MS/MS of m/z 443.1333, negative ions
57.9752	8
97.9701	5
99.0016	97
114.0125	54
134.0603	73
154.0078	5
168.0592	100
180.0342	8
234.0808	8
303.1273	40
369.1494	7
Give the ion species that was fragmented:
[M-H]-
Monoisotopic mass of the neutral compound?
444.1402
Elemental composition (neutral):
C20H24N6O2S2
Which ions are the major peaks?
303.1273 C15H19N4OS-; 154.0078 C5H4N3OS-; 114.0125 C3H4N3S-; 99.0016 C3H3N2S-; 57.9752 CNS-
Tentative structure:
O=C(NC(c1nnc(SCC(=O)Nc2nccs2)n1C)C(C)C)c1cccc(C)c1
Instrument:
Orbitrap ID-X
Collision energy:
NCE 45
